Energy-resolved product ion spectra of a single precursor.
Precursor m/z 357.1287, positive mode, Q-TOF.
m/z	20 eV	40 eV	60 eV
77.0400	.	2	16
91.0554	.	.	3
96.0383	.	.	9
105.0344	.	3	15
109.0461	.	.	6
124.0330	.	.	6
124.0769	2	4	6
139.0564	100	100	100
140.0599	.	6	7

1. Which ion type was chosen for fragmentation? [M+H]+
2. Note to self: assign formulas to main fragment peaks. 139.0564 C8H8FO+
3. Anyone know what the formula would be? C16H21FN2O4S
4. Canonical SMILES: COc1ccc(CN(C)Cc2ccc(S(=O)(=O)N(C)C)o2)cc1F
5. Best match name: 5-({[(3-fluoro-4-methoxyphenyl)methyl](methyl)amino}methyl)-N,N-dimethylfuran-2-sulfonamide
